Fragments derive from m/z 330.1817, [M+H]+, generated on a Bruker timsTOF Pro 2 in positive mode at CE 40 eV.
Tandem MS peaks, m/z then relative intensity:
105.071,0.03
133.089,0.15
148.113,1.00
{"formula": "C18H23N3O3", "groups": "amide, alcohol, tertiary amine, benzene ring", "name": "2-(dimethylamino)-1-{3-[5-(hydroxymethyl)-1,2-oxazol-3-yl]azetidin-1-yl}-3-phenylpropan-1-one", "smiles": "CN(C)C(Cc1ccccc1)C(=O)N1CC(c2cc(CO)on2)C1"}
